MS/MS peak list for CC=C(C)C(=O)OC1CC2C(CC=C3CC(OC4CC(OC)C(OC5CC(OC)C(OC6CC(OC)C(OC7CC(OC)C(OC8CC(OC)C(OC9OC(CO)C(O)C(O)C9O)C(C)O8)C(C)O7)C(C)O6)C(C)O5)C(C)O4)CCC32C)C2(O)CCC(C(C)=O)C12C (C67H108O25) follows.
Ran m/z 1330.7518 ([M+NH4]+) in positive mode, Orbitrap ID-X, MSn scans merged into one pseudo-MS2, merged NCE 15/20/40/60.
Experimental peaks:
Mass: 69.0334; 95.0489; 97.0646; 113.0594; 145.0858; 225.1123; 275.1129; 313.2167
Abundance: 22; 63; 100; 100; 69; 76; 35; 21
ann: C4H5O+; C6H7O+; C6H9O+; C6H9O2+; -; -; C12H19O7+; C21H29O2+
